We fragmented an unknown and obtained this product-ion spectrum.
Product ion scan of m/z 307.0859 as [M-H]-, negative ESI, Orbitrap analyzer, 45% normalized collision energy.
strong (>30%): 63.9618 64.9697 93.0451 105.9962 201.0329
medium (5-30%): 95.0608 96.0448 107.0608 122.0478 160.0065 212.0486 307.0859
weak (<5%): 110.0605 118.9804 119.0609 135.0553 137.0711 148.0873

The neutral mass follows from [M-H]- as 307.0859 + 1.0073 = 308.0932 Da.
Within 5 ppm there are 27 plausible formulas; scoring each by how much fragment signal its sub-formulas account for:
C11H18FN2O5P -1.8 ppm, 66%
C13H13FN4O4 +3.5 ppm, 69%
C13H16N4O3S -3.7 ppm, 100%
C11H10F2N8O -4.5 ppm, 69%
Anyone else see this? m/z 63.9618 fits O2S- from C13H16N4O3S but nothing from C13H13FN4O4.
The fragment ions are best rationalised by C13H16N4O3S (delta -3.7 ppm, RDBE 8).
Fragments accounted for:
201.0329 C7H9N2O3S-, loss of C6H6N2
160.0065 C5H6NO3S-, loss of C8H9N3
107.0608 C6H7N2-, loss of C7H8N2O3S
105.9962 C2H4NO2S-, loss of C11H11N3O
96.0448 C5H6NO-, loss of C8H9N3O2S
95.0608 C5H7N2-, loss of C8H8N2O3S
93.0451 C5H5N2-, loss of C8H10N2O3S
64.9697 HO2S-, loss of C13H14N4O
63.9618 O2S-, loss of C13H15N4O
Cleaved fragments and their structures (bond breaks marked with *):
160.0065 *S(=O)(=O)c1c(C)noc1C
96.0448 *c1c(C)noc1C
95.0608 *N(*)c1ccccn1
93.0451 *N(*)c1ccccn1
What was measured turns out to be Cc1noc(C)c1S(=O)(=O)NC1CN(c2ccccn2)C1, i.e. C13H16N4O3S.
